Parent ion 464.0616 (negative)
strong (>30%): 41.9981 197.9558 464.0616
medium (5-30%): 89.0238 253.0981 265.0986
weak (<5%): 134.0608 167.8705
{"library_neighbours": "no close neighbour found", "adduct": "[M-H]-", "formula": "C23H20BrN3O3", "fragments": "265.0986 C16H13N2O2-; 253.0981 C15H13N2O2-; 197.9558 C7H5BrNO-; 134.0608 C8H8NO-; 41.9981 CNO-", "smiles": "O=C(NCc1ccc(NC(=O)c2cc3c([nH]c2=O)CCC3)cc1)c1ccc(Br)cc1", "instrument": "Orbitrap ID-X", "collision_energy": "merged NCE 20/45/60"}
